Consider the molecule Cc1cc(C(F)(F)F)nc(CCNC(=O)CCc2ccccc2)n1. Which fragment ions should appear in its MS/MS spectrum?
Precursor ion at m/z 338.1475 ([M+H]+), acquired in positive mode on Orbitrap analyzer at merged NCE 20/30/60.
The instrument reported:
m/e,rel_int
91.0539,76
105.0696,391
119.0600,46
133.0647,36
150.0912,163
177.0632,386
187.0675,148
189.0633,999
206.0900,274
338.1473,319
